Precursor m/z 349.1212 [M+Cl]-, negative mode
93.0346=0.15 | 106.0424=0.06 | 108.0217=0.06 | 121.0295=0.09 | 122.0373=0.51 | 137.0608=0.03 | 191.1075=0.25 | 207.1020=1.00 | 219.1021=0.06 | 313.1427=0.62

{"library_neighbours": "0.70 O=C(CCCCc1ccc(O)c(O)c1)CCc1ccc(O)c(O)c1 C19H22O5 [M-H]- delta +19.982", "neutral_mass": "314.1518", "candidate_formulas": "C19H22O4 (0.0 ppm), C14H23ClN4O2 (+2.7 ppm), C14H25F3O2S (-3.0 ppm), C14H22F4O3 (+4.1 ppm); 19 CHNOPSFCl formulas within 5 ppm", "formula": "C19H22O4", "fragments": "207.1020 C12H15O3-, 191.1075 C12H15O2-, 122.0373 C7H6O2-, 121.0295 C7H5O2-, 93.0346 C6H5O-", "class": "Phenylpropanoids and polyketides > Diarylheptanoids > Linear diarylheptanoids", "smiles": "C(CCC(=O)CCc1ccc(O)c(O)c1)Cc1ccc(O)cc1", "instrument": "Orbitrap ID-X, MSn scans merged into one pseudo-MS2", "collision_energy": "stepped or merged NCE 15/20/40/60"}
